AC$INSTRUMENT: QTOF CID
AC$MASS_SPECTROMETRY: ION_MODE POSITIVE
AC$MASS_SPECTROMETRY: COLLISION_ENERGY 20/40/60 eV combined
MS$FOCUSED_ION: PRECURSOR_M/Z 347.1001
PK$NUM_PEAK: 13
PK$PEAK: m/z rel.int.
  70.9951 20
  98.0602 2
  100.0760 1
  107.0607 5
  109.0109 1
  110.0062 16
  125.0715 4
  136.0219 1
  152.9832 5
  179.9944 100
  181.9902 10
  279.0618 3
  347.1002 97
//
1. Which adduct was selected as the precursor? [M+H]+
2. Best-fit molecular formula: C16H18N4OS2
3. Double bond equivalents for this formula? 10
4. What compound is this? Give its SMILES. c1csc(-c2nc(CN3CCOC(Cn4cccn4)C3)cs2)c1
